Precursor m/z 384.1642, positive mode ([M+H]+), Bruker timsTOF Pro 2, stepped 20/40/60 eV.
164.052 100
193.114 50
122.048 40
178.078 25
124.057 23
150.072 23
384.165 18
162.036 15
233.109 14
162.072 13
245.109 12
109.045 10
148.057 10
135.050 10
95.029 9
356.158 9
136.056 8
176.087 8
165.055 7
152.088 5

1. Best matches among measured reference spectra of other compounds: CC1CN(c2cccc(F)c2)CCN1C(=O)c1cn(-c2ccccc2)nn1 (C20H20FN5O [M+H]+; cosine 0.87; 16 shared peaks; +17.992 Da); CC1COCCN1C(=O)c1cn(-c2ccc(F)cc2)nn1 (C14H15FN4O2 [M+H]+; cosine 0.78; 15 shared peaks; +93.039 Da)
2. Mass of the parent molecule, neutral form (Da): 383.1558
3. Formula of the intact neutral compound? C20H19F2N5O
4. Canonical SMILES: CC1CN(c2ccccc2F)CCN1C(=O)c1cn(-c2ccc(F)cc2)nn1
